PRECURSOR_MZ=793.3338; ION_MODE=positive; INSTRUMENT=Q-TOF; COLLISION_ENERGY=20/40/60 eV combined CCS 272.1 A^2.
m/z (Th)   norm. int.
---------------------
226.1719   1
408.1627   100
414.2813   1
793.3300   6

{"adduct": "[2M+Na]+", "formula": "C17H22F3N5O2", "rdbe": "8", "smiles": "Cc1cc(C)nc(-n2nc(C)c(CC(=O)N(CCO)CC(F)(F)F)c2C)n1"}
